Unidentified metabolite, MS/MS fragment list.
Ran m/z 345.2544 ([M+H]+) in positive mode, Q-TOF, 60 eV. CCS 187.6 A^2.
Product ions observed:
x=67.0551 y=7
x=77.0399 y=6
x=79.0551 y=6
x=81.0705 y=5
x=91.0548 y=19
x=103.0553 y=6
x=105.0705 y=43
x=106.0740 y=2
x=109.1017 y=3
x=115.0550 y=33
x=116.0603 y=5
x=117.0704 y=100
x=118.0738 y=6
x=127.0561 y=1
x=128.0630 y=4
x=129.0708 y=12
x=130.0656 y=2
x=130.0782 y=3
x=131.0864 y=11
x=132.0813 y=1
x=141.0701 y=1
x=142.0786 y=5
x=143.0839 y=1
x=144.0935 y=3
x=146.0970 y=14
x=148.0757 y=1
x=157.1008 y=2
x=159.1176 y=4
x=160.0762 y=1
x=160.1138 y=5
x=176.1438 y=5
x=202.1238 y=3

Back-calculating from [M+H]+, 345.2544 - 1.0073 yields a neutral mass of 344.2471 Da.
formula_candidates=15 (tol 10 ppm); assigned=C21H32N2O2; error=+2.2 ppm; rdbe=7
Top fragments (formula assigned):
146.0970 C10H12N+, loss of C11H21NO2
131.0864 C10H11+, loss of C11H22N2O2
129.0708 C10H9+, loss of C11H24N2O2
117.0704 C9H9+, loss of C12H24N2O2
115.0550 C9H7+, loss of C12H26N2O2
105.0705 C8H9+, loss of C13H24N2O2
91.0548 C7H7+, loss of C14H26N2O2; benzyl/tropylium
Cleavage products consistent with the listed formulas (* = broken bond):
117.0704 *c1ccccc1C(*)(C)C
115.0550 *c1ccccc1C(*)(C)C
105.0705 *CCc1ccccc1*
91.0548 *Cc1ccccc1*
ID: CCC1(O)CCC(NC(=O)N2CCc3ccccc3C(C)(C)C2)CC1  FORMULA: C21H32N2O2
